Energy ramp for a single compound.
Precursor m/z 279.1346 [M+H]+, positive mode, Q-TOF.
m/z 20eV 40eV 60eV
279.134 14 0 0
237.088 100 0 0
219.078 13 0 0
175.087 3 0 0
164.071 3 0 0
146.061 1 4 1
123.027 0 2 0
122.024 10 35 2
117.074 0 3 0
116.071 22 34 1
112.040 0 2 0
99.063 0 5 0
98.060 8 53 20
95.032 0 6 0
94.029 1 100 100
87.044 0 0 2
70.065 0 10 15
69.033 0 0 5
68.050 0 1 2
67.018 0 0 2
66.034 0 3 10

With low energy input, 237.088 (C11H13N2O4+) is the prominent product ion; with high energy input, 94.029 (C5H4NO+) is.
Fragments: 237.088 C11H13N2O4+; 219.078 C11H11N2O3+; 122.024 C6H4NO2+; 116.071 C5H10NO2+; 98.060 C5H8NO+; 94.029 C5H4NO+; 70.065 C4H8N+
Formula: C14H18N2O4
Smiles: C1CC(C(=O)O)CN1C(=O)c1ncccc1OC(C)C
Name: 1-[3-(propan-2-yloxy)pyridine-2-carbonyl]pyrrolidine-3-carboxylic acid
